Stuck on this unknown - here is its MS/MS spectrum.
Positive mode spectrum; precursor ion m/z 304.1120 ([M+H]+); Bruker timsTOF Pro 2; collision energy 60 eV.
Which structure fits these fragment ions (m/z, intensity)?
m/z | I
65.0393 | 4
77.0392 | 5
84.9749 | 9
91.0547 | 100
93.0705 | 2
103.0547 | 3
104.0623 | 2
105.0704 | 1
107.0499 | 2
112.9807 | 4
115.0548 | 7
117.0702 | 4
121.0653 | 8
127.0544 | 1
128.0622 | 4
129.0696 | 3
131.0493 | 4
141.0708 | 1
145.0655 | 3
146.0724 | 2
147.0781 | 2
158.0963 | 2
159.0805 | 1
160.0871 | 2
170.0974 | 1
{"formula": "C15H17N3O2S", "groups": "amide; methoxy; benzene ring; pyrrolidine", "smiles": "c1(C(=O)N2CCCC2Cc2ccccc2OC)csnn1"}
